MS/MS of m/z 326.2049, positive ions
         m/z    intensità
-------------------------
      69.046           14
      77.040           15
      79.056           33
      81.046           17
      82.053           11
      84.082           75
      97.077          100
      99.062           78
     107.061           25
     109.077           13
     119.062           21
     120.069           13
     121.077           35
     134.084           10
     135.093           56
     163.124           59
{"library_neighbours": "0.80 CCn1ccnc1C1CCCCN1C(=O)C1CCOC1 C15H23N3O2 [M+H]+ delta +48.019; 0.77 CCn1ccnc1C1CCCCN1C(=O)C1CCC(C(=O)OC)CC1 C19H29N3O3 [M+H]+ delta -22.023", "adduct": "[M+H]+", "candidate_formulas": "C14H26F3N3O2 (-0.3 ppm), C17H25F2N3O (+3.2 ppm), C10H28N7O3P (-4.6 ppm); 21 CHNOPSFCl formulas within 10 ppm", "formula": "C17H25F2N3O", "smiles": "CCn1ccnc1C1CCCCN1C(=O)C1CCCC(F)(F)C1", "instrument": "Bruker timsTOF Pro 2", "collision_energy": "60 eV", "ccs": "172.5"}
